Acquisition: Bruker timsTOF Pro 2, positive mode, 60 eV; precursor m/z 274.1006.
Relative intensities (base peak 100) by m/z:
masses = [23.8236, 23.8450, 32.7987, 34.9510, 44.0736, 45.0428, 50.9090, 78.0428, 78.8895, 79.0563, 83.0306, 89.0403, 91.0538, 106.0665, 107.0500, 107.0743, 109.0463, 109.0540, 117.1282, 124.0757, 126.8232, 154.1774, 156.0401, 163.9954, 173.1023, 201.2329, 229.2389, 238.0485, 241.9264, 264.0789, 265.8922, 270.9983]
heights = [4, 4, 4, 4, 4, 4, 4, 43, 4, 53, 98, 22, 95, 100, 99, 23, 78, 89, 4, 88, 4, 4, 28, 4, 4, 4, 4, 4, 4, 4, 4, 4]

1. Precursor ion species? [M+H]+
2. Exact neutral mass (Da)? 273.0925
3. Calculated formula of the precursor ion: C11H14F2N3O3+
4. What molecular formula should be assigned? C11H13F2N3O3
5. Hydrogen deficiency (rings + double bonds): 6
6. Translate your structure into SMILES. Cc1c(NC(=O)CNC(N)=O)cccc1OC(F)F
7. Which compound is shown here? 2-(carbamoylamino)-N-[3-(difluoromethoxy)-2-methylphenyl]acetamide
